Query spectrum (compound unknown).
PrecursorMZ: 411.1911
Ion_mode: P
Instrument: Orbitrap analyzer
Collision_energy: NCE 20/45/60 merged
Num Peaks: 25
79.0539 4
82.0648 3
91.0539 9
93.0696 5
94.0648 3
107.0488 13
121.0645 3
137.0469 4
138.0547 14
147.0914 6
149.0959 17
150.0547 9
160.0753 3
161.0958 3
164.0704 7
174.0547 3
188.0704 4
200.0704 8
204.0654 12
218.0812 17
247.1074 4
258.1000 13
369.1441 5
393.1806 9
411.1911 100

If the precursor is [M+H]+, then M = 411.1911 - 1.0073 = 410.1838 Da.
5 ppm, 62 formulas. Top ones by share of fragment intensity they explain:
C23H26N2O5 -0.8 ppm, 100%
C18H27ClN6O3 +1.2 ppm, 92%
C16H26N8O3S -2.5 ppm, 100%
Tied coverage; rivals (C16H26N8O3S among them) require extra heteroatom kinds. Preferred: C23H26N2O5, -0.8 ppm, RDBE 12.
Breaking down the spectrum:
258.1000 C14H14N2O3+, loss of C9H13O2
218.0812 C12H12NO3+, loss of C11H15NO2
149.0959 C10H13O+, loss of C13H14N2O4
138.0547 C7H8NO2+, loss of C16H19NO3
107.0488 C7H7O+, loss of C16H20N2O4
Annotated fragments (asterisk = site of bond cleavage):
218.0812 *CC1CC(=O)N(c2ccc3c(c2)OCO3)C1
149.0959 *COc1ccc(C(C)C)cc1
138.0547 *N(*)c1ccc2c(c1)OCO2
107.0488 *COc1ccc(*)cc1
Structure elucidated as c1cc(OCC(=O)NCC2CC(=O)N(c3ccc4c(c3)OCO4)C2)ccc1C(C)C; its formula is C23H26N2O5.
